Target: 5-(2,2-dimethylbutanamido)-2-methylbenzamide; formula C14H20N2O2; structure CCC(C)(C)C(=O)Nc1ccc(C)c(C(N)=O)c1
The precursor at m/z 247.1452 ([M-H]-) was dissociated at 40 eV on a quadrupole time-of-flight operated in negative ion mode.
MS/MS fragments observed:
- over 30%: 149.071 [C8H9N2O-]; 247.146 [C14H19N2O2-]; 114.092 [C6H12NO-]; 204.142
- 5 to 30%: 106.066 [C7H8N-]; 217.096 [C12H13N2O2-]; 132.045 [C8H6NO-]
- up to 5%: 159.072
CCS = 164.1
